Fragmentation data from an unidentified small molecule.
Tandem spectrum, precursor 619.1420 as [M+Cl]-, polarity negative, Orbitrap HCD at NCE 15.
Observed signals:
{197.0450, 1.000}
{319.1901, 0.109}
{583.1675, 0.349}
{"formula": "C26H32O15", "name": "Seguinoside F", "smiles": "COc1cc(C(=O)OCC2(O)COC(OC3C(Oc4ccc(O)cc4)OC(CO)C(O)C3O)C2O)cc(OC)c1O"}
